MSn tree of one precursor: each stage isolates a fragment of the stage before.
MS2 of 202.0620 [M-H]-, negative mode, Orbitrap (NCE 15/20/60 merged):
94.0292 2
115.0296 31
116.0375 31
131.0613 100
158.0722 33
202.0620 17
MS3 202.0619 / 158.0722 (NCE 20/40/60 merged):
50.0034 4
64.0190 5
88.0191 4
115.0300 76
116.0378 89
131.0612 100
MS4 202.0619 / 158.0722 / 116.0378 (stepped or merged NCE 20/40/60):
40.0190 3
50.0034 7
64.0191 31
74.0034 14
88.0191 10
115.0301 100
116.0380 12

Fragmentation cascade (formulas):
C10H8N3O2-, minus CO2 gives C9H8N3-, minus C2H4N gives C7H4N2-
1. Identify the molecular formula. C10H9N3O2
2. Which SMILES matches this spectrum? Cn1cc(-c2ncccc2C(=O)O)cn1
